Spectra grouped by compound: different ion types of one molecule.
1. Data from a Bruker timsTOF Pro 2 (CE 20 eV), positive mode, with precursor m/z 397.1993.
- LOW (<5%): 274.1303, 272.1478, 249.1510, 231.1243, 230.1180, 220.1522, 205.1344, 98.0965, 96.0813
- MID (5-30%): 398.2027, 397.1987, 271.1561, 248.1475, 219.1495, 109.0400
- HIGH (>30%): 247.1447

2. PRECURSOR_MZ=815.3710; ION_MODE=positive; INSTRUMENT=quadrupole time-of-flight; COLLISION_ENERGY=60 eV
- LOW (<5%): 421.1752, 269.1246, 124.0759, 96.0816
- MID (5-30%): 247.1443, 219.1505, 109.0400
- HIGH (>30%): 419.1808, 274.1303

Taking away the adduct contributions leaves 396.1920 from 397.1993 as [M+H]+, 396.1909 from 815.3710 as [2M+Na]+.
Formula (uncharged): C20H24N6O3. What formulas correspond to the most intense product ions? from the [2M+Na]+ precursor, 419.1808 C20H24N6NaO3+, 274.1303 C13H16N5O2+, 247.1443 C14H19N2O2+, 124.0759 C7H10NO+, 109.0400 C5H5N2O+. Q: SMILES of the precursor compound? Cn1cc(-c2nc(C3CCCCCN3C(=O)c3noc4c3CCCC4)no2)cn1.
